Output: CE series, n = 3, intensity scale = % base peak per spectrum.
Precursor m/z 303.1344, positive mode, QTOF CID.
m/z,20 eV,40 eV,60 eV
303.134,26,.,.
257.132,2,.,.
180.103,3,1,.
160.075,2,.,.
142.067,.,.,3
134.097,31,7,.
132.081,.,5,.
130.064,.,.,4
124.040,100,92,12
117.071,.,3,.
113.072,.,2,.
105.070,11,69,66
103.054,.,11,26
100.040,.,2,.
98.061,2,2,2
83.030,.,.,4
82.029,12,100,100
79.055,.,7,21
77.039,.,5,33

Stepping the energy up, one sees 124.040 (C6H6NO2+) lose its lead to 82.029 (C4H4NO+).
- Which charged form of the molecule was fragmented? [M+H]+
- Assigned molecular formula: C16H18N2O4
- Any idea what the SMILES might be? Cc1noc(C)c1C(=O)N(CCc1ccccc1)CC(=O)O
